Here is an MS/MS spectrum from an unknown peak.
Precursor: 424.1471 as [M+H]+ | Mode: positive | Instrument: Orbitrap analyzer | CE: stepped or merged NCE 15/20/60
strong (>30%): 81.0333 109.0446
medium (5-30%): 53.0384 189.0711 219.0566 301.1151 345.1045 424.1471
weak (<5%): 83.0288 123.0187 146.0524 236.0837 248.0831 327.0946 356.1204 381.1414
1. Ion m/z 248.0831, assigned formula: C12H11FN3O2+
2. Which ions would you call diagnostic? 109.0446 = fluorobenzyl
3. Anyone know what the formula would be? C23H19F2N3O3
4. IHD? 15
5. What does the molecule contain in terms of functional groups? amide; benzene ring; furan; pyrazole; aryl fluoride
6. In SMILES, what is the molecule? O=C(NCc1ccco1)c1cn(Cc2ccc(F)cc2)nc1OCc1ccc(F)cc1
